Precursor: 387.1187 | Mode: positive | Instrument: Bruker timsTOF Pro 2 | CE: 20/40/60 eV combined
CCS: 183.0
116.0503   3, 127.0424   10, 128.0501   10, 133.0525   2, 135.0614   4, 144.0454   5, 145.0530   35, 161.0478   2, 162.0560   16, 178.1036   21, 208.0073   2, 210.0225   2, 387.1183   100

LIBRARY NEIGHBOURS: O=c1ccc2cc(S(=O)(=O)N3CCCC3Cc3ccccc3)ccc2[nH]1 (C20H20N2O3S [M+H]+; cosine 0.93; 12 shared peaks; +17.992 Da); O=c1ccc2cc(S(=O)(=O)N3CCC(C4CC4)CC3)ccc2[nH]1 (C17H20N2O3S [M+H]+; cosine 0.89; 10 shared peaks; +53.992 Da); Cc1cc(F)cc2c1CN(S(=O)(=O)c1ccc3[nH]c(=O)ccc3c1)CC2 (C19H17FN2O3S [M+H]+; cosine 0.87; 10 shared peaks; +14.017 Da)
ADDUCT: [M+H]+
NEUTRAL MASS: 386.1100
CANDIDATE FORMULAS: C15H22F3O6P (+2.1 ppm), C20H19FN2O3S (+3.6 ppm), C10H17F3N8O3S (+4.6 ppm); 159 CHNOPSFCl formulas within 10 ppm
FORMULA: C20H19FN2O3S
FRAGMENTS: 178.1036 C11H13FN+; 135.0614 C9H8F+
GROUPS: sulfonamide, benzene ring, pyridine, pyrrolidine, aryl fluoride
SMILES: Fc1ccc(CC2CCCN2S(=O)(=O)c2ccc3[nH]c(=O)ccc3c2)cc1
